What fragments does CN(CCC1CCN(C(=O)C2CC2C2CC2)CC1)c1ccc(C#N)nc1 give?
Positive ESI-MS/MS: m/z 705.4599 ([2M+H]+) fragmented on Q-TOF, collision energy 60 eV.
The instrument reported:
data <- data.frame(masses = c(67.0546, 79.0548, 81.0704, 109.0653, 112.1124, 146.0699, 243.1601, 245.1766, 258.1600, 271.1561, 325.2374, 353.2349),
  heights = c(2, 13, 69, 31, 64, 4, 2, 100, 2, 19, 3, 44),
  annotation = c("C5H7+", "C6H7+", "C6H9+", "C7H9O+", "C7H14N+", "C8H8N3+", "C14H19N4+", "C14H21N4+", "C15H20N3O+", "C15H19N4O+", "C20H29N4+", "C21H29N4O+"))
CCS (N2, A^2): 260.9
